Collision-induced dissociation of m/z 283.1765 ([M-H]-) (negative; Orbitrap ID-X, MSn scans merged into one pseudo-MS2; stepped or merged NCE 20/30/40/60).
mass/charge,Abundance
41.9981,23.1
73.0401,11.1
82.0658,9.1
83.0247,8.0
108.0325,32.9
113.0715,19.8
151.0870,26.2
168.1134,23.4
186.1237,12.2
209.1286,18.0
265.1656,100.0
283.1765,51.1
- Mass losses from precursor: H2O (water) to 265.1656
- Formula: C13H24N4O3
- Candidate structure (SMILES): C(=O)(NCC(N)=O)C(CC(C)C)NC(=O)C1CCCN1
- Any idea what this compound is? Melanostatin
